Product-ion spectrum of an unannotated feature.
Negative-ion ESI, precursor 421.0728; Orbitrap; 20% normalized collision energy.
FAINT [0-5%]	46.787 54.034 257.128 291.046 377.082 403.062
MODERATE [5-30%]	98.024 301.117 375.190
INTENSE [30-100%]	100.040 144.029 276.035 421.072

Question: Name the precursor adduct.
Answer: [M-H]-
Question: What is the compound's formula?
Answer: C15H22N2O8S2
Question: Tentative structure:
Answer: Cc1ccc(S(=O)(=O)NC(CCC(=O)O)C(=O)O)c(C)c1N(C)S(C)(=O)=O
